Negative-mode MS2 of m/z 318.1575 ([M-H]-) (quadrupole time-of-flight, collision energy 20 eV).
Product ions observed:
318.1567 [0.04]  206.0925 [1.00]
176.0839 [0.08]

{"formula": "C15H21N5O3", "fragments": "206.0925 C10H12N3O2-, 176.0839 C9H10N3O-", "name": "N-[(3S,4S)-4-[(1-ethyl-1H-pyrazol-4-yl)oxy]oxolan-3-yl]-4,5-dimethyl-1H-pyrazole-3-carboxamide", "smiles": "CCn1cc(OC2COCC2NC(=O)c2n[nH]c(C)c2C)cn1"}
